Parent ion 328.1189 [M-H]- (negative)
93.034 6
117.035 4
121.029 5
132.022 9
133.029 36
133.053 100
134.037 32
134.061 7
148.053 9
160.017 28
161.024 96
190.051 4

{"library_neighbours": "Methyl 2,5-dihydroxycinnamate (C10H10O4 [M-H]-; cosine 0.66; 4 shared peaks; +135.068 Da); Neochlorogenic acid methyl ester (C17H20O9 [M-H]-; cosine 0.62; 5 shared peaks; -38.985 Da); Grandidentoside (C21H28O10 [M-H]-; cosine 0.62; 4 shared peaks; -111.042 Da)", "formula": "C18H19NO5", "precursor_ion": "C18H18NO5-", "fragments": "161.024 C9H5O3-; 160.017 C9H4O3-; 134.037 C8H6O2-; 133.053 C8H7NO-; 133.029 C8H5O2-", "class": "Cinnamic acids and derivatives / Hydroxycinnamic acids and derivatives", "smiles": "COc1cc(C=CC(=O)NCC(O)c2ccc(O)cc2)ccc1O", "name": "N-trans-Feruloyloctopamine", "reported_from": "Solanum melongena, Caroxylon tetrandrum, Solanum tuberosum, among others", "instrument": "Orbitrap ID-X", "collision_energy": "60% (normalized)"}
